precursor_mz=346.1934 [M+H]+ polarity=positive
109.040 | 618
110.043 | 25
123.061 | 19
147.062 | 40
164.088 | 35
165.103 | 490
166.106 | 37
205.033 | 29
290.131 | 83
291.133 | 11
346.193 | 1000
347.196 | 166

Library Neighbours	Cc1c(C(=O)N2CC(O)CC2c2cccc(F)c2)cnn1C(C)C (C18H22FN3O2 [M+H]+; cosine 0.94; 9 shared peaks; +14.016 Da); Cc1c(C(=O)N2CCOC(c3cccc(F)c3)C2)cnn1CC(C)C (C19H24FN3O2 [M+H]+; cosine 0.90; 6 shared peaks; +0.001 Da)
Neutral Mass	345.1853
Candidate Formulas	C19H24FN3O2 (+2.5 ppm), C9H22F3N9O2 (+3.7 ppm), C19H27N3OS (-3.9 ppm), C22H23N3O (+5.8 ppm), C14H27N5O3S (+7.7 ppm); 39 CHNOPSFCl formulas within 10 ppm
Formula	C19H24FN3O2
Smiles	c1cc(C2CC(O)CN2C(=O)c2cnn(CC(C)C)c2C)ccc1F
Instrument	Bruker timsTOF Pro 2
Collision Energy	stepped 20/40/60 eV
Ccs	184.0
